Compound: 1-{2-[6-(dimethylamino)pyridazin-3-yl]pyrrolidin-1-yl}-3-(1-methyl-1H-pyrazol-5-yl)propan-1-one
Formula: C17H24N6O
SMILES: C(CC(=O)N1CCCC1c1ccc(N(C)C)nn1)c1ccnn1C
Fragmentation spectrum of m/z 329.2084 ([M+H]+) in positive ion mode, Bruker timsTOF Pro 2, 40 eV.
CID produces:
- s [> 30 %]: 176.119 [C10H14N3+]
- m [5–30 %]: 133.077 [C8H9N2+]; 161.096; 174.103 [C10H12N3+]; 193.145 [C10H17N4+]
- w [≤ 5 %]: 106.066 [C7H8N+]; 124.088 [C6H10N3+]; 131.061 [C8H7N2+]; 132.069 [C8H8N2+]; 164.119 [C9H14N3+]; 190.135 [C11H16N3+]
Ion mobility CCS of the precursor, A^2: 170.5
